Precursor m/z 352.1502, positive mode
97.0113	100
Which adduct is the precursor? [M+H]+. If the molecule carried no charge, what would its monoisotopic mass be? 351.1417. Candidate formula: C17H22FN3O2S. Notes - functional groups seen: amide, tertiary amine, pyrrolidine, thiophene. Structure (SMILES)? CCc1onc(C)c1C(=O)NCC1CC(F)CN1Cc1cccs1. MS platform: Bruker timsTOF Pro 2. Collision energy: 40 eV. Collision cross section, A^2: 180.4.
